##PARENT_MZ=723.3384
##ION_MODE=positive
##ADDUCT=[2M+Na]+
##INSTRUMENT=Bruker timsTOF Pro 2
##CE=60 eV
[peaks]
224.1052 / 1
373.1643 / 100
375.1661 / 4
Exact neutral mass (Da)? 350.1743
Provide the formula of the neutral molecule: C20H22N4O2
Exercise: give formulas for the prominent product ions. 373.1643 C20H22N4NaO2+
Moieties: urea; benzene ring; piperidine
Proposed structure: O=C(NCCc1cnccn1)N1CCC2(C=Cc3ccccc3O2)CC1
